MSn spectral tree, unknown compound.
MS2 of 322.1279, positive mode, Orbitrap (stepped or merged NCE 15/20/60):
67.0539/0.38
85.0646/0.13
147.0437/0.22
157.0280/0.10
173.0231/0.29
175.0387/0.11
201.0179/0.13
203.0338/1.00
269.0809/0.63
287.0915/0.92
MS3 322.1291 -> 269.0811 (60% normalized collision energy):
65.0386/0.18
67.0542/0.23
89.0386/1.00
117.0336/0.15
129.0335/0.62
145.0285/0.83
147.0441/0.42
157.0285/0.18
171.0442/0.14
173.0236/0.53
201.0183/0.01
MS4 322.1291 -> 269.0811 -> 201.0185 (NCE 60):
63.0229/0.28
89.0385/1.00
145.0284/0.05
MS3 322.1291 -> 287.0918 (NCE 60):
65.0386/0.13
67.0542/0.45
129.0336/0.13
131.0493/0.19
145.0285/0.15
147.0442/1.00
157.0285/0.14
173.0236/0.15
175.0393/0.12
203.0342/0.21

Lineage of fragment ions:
C16H20NO6+ -(H7NO2)-> C16H13O4+ -(C5H8)-> C11H5O4+
C16H20NO6+ -(H5NO)-> C16H15O5+
Question: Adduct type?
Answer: [M+NH4]+
Question: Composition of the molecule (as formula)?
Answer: C16H16O6
Question: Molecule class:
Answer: Coumarins and derivatives / Furanocoumarins
Question: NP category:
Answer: Shikimates and Phenylpropanoids > Coumarins
Question: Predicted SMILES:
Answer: CC(C)(O)C(O)COc1c2occc2cc2ccc(=O)oc12
Question: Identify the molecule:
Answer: Heraclenol
Question: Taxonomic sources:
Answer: Skimmia laureola, Rhadinothamnus rudis, among others
